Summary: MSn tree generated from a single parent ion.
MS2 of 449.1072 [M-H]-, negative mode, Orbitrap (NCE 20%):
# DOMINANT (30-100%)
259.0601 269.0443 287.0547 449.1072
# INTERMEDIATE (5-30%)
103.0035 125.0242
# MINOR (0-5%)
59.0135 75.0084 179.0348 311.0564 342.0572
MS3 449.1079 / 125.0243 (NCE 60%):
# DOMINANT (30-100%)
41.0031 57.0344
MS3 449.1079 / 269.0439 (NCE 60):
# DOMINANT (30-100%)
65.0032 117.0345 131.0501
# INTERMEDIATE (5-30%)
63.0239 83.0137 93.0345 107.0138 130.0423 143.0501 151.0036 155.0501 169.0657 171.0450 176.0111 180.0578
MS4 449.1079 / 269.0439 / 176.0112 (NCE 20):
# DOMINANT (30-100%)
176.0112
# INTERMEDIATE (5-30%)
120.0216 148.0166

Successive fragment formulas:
C21H21O11-, minus C15H16O8 gives C6H5O3-
C21H21O11-, minus C6H12O6 gives C15H9O5-, minus C6H5O gives C9H4O4-
{"formula": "C21H22O11", "name": "Hovetrichoside C", "smiles": "O=C1c2c(OC3OC(CO)C(O)C(O)C3O)cc(O)cc2OC1(O)Cc1ccc(O)cc1", "reported_from": "Hovenia trichocarpa"}
